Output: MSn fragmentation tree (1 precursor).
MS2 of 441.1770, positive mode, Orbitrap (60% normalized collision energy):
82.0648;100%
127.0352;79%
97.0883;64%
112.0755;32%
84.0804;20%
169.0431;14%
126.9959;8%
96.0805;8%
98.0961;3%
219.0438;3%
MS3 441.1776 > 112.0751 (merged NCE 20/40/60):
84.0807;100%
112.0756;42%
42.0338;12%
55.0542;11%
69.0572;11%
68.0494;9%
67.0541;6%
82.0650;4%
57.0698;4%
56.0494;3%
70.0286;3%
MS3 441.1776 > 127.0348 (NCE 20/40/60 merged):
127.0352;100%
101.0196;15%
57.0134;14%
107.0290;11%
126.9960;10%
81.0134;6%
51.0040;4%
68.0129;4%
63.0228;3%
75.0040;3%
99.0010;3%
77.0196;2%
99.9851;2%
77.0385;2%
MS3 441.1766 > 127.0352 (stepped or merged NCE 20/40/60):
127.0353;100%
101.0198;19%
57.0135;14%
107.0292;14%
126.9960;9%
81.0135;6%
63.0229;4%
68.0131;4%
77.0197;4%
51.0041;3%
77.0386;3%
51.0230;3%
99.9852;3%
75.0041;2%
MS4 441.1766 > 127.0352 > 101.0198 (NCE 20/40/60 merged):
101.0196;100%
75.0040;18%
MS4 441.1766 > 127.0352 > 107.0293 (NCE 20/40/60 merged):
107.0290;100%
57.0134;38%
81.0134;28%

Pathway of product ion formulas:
C20H27F2N4O3S+ -(C13H22N4O3S)-> C7H5F2+ -(C2H2)-> C5H3F2+
C20H27F2N4O3S+ -(C13H22N4O3S)-> C7H5F2+ -(FH)-> C7H4F+
1. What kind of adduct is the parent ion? [M+H]+
2. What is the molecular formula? C20H26F2N4O3S
3. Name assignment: N-[(2,4-DIFLUOROPHENYL)METHYL]-3-[(4-METHYLPIPERIDIN-1-YL)SULFONYL]-1-PROPYL-1H-PYRAZOLE-4-CARBOXAMIDE
4. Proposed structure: CCCn1cc(C(=O)NCc2ccc(F)cc2F)c(S(=O)(=O)N2CCC(C)CC2)n1
